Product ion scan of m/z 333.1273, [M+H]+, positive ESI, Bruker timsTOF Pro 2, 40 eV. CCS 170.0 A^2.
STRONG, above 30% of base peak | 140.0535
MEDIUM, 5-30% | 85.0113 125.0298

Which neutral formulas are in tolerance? C11H26Cl2N4OS (-1.2 ppm), C17H20N2O3S (+1.7 ppm), C8H19F2N6O4P (+8.1 ppm); 73 CHNOPSFCl formulas within 10 ppm
Molecular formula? C17H20N2O3S
Annotated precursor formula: C17H21N2O3S+
Which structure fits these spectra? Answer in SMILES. CCc1nc(C(C)NC(=O)CCc2ccc(C(=O)O)cc2)cs1
